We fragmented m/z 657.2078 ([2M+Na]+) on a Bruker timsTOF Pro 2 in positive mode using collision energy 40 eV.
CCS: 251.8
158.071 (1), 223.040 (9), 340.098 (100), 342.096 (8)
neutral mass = 317.1086
formula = C17H19NO3S
smiles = COc1cc(C)c(C)cc1S(=O)(=O)N1CCc2ccccc21
